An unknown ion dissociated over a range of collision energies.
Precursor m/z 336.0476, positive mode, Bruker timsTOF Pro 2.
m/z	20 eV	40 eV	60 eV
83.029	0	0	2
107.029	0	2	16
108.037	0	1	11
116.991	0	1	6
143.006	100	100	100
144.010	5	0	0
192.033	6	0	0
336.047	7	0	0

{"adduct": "[M+H]+", "fragments": "143.006 C7H5ClF+; 108.037 C7H5F+; 107.029 C7H4F+", "formula": "C13H15ClFNO4S", "name": "(2-chloro-6-fluorophenyl)methyl 2-(1,1-dioxo-1lambda6-thiomorpholin-4-yl)acetate", "smiles": "O=C(CN1CCS(=O)(=O)CC1)OCc1c(F)cccc1Cl"}
